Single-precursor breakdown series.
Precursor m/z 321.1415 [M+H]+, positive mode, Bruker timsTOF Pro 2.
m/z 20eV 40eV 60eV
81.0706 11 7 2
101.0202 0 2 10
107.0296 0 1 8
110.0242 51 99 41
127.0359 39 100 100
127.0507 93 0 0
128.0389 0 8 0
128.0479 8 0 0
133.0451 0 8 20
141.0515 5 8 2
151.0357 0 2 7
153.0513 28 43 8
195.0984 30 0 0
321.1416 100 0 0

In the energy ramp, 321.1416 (C17H19F2N2O2+) starts as the base peak and 127.0359 (C7H5F2+) ends as it.
fragments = 195.0984 C12H13F2+; 153.0513 C9H7F2+; 133.0451 C9H6F+; 127.0507 C5H7N2O2+; 127.0359 C7H5F2+; 110.0242 C5H4NO2+; 81.0706 C6H9+
formula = C17H18F2N2O2
smiles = Cc1ocnc1C(=O)NCC1(c2cccc(F)c2F)CCCC1
name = N-{[1-(2,3-difluorophenyl)cyclopentyl]methyl}-5-methyl-1,3-oxazole-4-carboxamide
